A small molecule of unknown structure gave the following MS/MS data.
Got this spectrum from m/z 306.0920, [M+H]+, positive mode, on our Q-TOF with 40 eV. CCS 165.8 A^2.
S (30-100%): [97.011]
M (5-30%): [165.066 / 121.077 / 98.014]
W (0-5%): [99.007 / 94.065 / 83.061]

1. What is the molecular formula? C14H15N3O3S
2. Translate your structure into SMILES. Cn1cc(C2C(C(=O)O)CC(=O)N2Cc2ccsc2)cn1
